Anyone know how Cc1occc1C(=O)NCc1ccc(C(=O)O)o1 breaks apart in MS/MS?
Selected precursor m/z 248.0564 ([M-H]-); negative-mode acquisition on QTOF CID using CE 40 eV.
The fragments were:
94.027=18
96.044=100 <C5H6NO->
108.045=15 <C6H6NO->
109.029=14 <C6H5O2->
120.044=14 <C7H6NO->
120.058=16
121.064=15
124.039=25 <C6H6NO2->
134.061=22
147.070=15 <C9H9NO->
148.076=40 <C9H10NO->
174.056=16 <C10H8NO2->
CCS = 175.9
